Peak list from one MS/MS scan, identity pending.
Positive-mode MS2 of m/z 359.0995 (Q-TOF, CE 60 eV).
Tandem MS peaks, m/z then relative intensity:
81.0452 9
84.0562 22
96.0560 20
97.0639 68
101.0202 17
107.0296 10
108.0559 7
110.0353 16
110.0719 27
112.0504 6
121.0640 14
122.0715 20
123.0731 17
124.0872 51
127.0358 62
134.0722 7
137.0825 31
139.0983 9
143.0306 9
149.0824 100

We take [M+H]+, so the intact neutral weighs 359.0995 - 1.0073 = 358.0922 Da.
Formula: C14H16F2N4O3S, +3.1 ppm, RDBE 8 (one of 121 candidates at 10 ppm).
The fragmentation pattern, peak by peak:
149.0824 C7H9N4+, loss of C7H8F2O3S
137.0825 C6H9N4+, loss of C8H8F2O3S
127.0358 C7H5F2+, loss of C7H12N4O3S
124.0872 C6H10N3+, loss of C8H7F2NO3S
122.0715 C6H8N3+, loss of C8H9F2NO3S
96.0560 C4H6N3+, loss of C10H11F2NO3S
84.0562 C3H6N3+, loss of C11H11F2NO3S
The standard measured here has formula C14H16F2N4O3S and structure Cc1n[nH]c(C2OCCC2NS(=O)(=O)c2ccc(C)c(F)c2F)n1.
